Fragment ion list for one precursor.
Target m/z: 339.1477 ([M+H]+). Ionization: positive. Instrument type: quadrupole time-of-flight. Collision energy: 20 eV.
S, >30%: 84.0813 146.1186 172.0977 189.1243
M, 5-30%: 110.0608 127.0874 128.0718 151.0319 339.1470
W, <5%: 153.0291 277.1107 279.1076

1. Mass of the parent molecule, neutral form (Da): 338.1397
2. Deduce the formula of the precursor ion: C17H24ClN2O3+
3. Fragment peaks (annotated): 189.1243 C8H17N2O3+, 172.0977 C8H14NO3+, 151.0319 C9H8Cl+, 146.1186 C7H16NO2+, 128.0718 C6H10NO2+, 127.0874 C6H11N2O+, 110.0608 C6H8NO+, 84.0813 C5H10N+
4. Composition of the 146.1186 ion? C7H16NO2+
5. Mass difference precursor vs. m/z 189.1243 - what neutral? C9H7Cl
6. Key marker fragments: 84.0813 = tetrahydropyridinium (piperidine type)
7. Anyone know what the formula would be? C17H23ClN2O3
8. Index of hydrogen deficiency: 7
9. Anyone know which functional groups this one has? alcohol, urea, benzene ring, piperidine, aryl chloride
10. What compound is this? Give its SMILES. O=C(NC1CCc2c(Cl)cccc21)N1CCCC(OCCO)C1
